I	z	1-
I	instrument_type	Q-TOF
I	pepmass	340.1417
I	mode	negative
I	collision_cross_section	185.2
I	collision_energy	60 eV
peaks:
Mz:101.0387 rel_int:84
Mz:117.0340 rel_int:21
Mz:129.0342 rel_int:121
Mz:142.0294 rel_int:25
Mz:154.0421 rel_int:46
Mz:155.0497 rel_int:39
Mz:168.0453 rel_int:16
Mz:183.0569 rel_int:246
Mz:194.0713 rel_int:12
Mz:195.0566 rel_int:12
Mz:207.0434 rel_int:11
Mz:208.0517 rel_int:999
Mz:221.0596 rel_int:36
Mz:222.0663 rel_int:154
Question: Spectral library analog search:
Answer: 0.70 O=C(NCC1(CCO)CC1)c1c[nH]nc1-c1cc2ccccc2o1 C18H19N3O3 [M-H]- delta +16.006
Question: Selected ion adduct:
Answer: [M-H]-
Question: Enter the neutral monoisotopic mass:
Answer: 341.1488
Question: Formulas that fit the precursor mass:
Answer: C17H19N5O3 (+0.5 ppm), C12H20ClN9O (+3.1 ppm), C12H25F2N5S2 (-8.7 ppm); 43 CHNOPSFCl formulas within 10 ppm
Question: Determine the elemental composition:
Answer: C17H19N5O3
Question: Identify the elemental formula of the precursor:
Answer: C17H18N5O3-
Question: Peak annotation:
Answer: 222.0663 C13H8N3O-, 208.0517 C12H6N3O-, 183.0569 C11H7N2O-, 101.0387 C8H5-
Question: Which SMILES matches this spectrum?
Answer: CN(C)C(=O)NCCNC(=O)c1c[nH]nc1-c1cc2ccccc2o1
